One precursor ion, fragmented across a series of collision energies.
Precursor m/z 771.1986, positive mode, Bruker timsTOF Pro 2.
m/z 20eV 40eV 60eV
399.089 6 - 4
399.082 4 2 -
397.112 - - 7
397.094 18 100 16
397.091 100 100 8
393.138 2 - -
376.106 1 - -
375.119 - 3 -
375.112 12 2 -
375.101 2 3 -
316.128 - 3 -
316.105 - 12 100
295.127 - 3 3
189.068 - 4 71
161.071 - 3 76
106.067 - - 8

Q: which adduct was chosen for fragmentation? [2M+Na]+
Formula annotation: C17H18N4O4S
Molecular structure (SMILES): Cn1c(=O)n(CC(=O)Nc2ccc(CS(N)(=O)=O)cc2)c2ccccc21
